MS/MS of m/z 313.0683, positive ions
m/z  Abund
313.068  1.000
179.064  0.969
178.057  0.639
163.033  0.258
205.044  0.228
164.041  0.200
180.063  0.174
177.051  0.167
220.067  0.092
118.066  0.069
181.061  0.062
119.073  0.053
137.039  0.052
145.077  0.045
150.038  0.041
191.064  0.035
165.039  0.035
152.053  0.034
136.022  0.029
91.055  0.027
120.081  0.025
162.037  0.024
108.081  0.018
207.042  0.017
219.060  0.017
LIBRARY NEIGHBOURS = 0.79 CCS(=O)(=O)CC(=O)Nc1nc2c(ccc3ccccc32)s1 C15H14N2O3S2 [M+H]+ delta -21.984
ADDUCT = [M+H]+
NEUTRAL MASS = 312.0602
CANDIDATE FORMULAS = C10H17O9P (0.0 ppm), C13H16N2O3S2 (+2.5 ppm), C9H12F3N4O3P (+3.6 ppm), C16H7F3N4 (-4.0 ppm); 74 CHNOPSFCl formulas within 10 ppm
FORMULA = C13H16N2O3S2
FRAGMENTS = 179.064 C9H11N2S+, 178.057 C9H10N2S+, 163.033 C8H7N2S+
SMILES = CCS(=O)(=O)CC(=O)Nc1nc2c(C)ccc(C)c2s1
INSTRUMENT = Bruker timsTOF Pro 2
COLLISION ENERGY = stepped 20/40/60 eV
CCS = 168.1
